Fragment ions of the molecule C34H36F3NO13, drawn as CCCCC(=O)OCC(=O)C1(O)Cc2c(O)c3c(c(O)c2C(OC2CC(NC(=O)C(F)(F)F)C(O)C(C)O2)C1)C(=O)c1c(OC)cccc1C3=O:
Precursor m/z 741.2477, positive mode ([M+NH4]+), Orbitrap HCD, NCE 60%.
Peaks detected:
mz[57.0696]=100
mz[95.0487]=35
mz[333.0391]=26
mz[69.0331]=24
mz[113.0592]=23
mz[85.0645]=16
mz[346.0455]=15
mz[67.0540]=14
mz[350.0793]=11
mz[321.0754]=11
